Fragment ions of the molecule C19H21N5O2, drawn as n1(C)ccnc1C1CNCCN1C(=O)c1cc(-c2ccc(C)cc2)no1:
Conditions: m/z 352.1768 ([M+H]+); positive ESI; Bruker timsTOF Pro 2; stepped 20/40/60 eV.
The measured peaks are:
{m/z 83.060 (I=26); m/z 91.055 (I=14); m/z 95.061 (I=7); m/z 97.076 (I=41); m/z 103.055 (I=5); m/z 107.061 (I=7); m/z 109.076 (I=10); m/z 124.087 (I=7); m/z 130.066 (I=26); m/z 150.067 (I=4); m/z 158.061 (I=43); m/z 177.114 (I=11); m/z 193.109 (I=9); m/z 217.109 (I=4); m/z 270.124 (I=6); m/z 352.178 (I=100)}
